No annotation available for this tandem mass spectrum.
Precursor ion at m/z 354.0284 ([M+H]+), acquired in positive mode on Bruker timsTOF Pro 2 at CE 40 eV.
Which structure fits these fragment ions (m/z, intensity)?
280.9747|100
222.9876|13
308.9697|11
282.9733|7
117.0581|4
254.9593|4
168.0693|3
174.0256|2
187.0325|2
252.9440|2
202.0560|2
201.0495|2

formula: C14H16BrN3OS
smiles: CC(Sc1nccn1-c1ccc(Br)cc1)C(=O)N(C)C
